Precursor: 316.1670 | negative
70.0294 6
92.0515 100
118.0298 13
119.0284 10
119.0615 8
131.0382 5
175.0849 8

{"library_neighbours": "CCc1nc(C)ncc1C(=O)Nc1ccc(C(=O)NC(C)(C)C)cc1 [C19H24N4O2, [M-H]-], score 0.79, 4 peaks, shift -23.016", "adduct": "[M-H]-", "formula": "C17H23N3O3", "fragments": "119.0615 C7H7N2-, 118.0298 C7H4NO-, 92.0515 C6H6N-", "rdbe": "8", "groups": "amide; tertiary amine; benzene ring; morpholine", "smiles": "CC1CN(CC(=O)Nc2cccc(C(=O)NC3CC3)c2)CCO1", "instrument": "Bruker timsTOF Pro 2", "collision_energy": "60 eV", "ccs": "186.4"}
